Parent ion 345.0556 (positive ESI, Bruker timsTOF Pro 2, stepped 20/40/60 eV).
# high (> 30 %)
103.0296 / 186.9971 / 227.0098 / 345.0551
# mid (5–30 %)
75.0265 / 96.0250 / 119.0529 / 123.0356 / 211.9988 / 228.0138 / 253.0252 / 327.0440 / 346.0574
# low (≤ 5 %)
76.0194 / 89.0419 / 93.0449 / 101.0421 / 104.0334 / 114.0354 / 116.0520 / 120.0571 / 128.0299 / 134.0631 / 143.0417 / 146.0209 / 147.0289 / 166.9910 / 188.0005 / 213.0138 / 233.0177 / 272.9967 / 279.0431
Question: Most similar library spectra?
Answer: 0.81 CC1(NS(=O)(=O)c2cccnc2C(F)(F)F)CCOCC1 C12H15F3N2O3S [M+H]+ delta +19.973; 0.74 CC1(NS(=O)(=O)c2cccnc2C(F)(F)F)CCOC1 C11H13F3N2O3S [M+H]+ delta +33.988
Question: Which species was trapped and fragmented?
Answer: [M+H]+
Question: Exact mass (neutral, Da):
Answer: 344.0476
Question: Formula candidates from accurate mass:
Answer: C11H15F3N2O3S2 (+2.0 ppm), C13H16ClF3O3S (+6.5 ppm), C11H17ClO10 (-7.9 ppm); 135 CHNOPSFCl formulas within 10 ppm
Question: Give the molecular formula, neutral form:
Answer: C11H15F3N2O3S2
Question: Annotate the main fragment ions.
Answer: 327.0440 C11H14F3N2O2S2+, 272.9967 C10H7F2N2OS2+, 253.0252 C8H8F3N2O2S+, 227.0098 C6H6F3N2O2S+, 211.9988 C6H5F3NO2S+, 186.9971 C6H4FN2O2S+, 119.0529 C5H11OS+, 75.0265 C3H7S+
Question: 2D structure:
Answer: CSC(CO)C(C)NS(=O)(=O)c1cccnc1C(F)(F)F
